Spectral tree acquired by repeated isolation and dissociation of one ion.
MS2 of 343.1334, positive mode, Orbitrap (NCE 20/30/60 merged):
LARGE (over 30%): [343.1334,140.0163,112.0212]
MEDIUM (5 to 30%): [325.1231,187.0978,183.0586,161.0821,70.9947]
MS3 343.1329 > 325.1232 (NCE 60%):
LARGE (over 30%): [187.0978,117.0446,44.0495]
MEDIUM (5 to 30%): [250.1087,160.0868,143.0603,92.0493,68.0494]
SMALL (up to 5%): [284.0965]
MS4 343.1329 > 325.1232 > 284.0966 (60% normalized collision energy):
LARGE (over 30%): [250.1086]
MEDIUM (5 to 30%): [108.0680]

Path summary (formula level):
C16H19N6OS+ -(H2O)-> C16H17N6S+ -(C2H3N)-> C14H14N5S+
Name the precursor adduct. [M+H]+. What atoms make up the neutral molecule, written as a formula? C16H18N6OS. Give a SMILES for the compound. Cc1nc(C)c(C(=O)NCCNc2cc(-n3cccc3)ncn2)s1.
